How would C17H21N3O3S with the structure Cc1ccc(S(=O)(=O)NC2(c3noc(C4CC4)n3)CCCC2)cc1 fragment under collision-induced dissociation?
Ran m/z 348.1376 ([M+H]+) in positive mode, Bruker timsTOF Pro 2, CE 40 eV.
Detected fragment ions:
"m/e","int"
"69.034","55"
"82.066","24"
"91.055","891"
"92.050","20"
"109.077","455"
"119.061","40"
"155.017","271"
"177.103","999"
"238.090","53"
